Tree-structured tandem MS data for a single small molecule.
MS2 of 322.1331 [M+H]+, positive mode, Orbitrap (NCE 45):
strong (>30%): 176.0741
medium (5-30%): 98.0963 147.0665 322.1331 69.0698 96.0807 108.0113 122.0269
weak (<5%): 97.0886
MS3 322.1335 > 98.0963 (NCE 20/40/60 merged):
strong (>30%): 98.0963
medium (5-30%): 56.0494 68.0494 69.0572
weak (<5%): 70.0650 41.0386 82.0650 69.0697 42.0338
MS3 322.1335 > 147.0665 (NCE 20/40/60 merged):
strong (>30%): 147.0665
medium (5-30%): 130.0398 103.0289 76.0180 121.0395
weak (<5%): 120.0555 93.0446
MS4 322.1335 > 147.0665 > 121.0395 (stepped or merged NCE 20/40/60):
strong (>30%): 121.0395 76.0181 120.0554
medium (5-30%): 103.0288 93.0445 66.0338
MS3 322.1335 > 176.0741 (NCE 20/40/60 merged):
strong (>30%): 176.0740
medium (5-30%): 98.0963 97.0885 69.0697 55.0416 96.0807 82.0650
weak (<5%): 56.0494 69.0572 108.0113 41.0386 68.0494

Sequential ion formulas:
C14H20N5O2S+ -(C8H8N4O2S)-> C6H12N+
C14H20N5O2S+ -(C7H13NO2S)-> C7H7N4+
C14H20N5O2S+ -(C7H6N4)-> C7H14NO2S+
Q: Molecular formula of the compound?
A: C14H19N5O2S
Q: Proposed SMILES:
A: CS(=O)(=O)N1CCC(CNc2ncnc3cnccc23)CC1
